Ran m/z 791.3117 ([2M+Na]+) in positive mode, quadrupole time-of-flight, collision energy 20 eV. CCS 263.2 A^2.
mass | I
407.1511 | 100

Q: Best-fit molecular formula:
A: C17H22F2N4O4
